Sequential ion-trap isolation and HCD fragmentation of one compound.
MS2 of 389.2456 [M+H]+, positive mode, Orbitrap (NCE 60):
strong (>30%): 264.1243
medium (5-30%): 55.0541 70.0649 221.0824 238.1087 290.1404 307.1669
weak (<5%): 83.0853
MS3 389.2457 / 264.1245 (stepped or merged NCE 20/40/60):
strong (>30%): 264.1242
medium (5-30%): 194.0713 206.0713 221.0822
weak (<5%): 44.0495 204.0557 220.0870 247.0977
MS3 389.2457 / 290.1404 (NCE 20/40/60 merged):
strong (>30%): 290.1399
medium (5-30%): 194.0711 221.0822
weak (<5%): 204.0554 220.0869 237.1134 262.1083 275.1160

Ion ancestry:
C23H29N6+, minus C8H15N gives C15H14N5+
C23H29N6+, minus C6H13N gives C17H16N5+
FORMULA: C23H28N6
SMILES: c1cc2c(N3CCNCC3)nc(-c3ccnc(NC4CCCCC4)c3)cc2cn1
